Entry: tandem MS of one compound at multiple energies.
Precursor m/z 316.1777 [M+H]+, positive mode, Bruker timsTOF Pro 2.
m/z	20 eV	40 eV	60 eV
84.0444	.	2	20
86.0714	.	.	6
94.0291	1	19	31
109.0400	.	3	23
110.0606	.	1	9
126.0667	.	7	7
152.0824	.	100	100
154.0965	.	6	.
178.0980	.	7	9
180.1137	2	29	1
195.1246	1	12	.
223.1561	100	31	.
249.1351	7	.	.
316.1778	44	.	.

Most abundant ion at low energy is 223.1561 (C11H19N4O+); at high energy it is 152.0824 (C7H10N3O+).
Major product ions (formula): 223.1561 C11H19N4O+; 195.1246 C9H15N4O+; 180.1137 C9H14N3O+; 152.0824 C7H10N3O+; 109.0400 C5H5N2O+; 94.0291 C5H4NO+; 84.0444 C4H6NO+
Provide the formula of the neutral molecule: C16H21N5O2
Proper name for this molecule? 4-ethoxy-6-methyl-2-[4-(1H-pyrrole-2-carbonyl)piperazin-1-yl]pyrimidine
Please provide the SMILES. CCOc1cc(C)nc(N2CCN(C(=O)c3ccc[nH]3)CC2)n1
